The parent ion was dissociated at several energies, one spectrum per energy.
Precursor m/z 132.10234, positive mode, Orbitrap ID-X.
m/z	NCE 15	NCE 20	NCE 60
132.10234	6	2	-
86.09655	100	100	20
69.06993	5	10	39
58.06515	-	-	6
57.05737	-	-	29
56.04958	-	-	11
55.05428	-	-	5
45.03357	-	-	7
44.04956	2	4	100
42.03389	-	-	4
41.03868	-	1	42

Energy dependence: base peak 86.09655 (C5H12N+) at low CE -> 44.04956 (C2H6N+) at high CE.
Q: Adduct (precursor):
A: [M+H]+
Q: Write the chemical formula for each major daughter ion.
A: 86.09655 C5H12N+, 69.06993 C5H9+, 57.05737 C3H7N+, 56.04958 C3H6N+, 44.04956 C2H6N+, 41.03868 C3H5+
Q: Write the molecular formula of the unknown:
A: C6H13NO2
Q: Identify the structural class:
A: Amino acids, peptides, and analogues
Q: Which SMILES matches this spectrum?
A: CCC(C)C(N)C(=O)O
Q: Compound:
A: D-Isoleucine
Q: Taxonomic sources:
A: Caenorhabditis elegans, Homo sapiens, Escherichia coli, among others
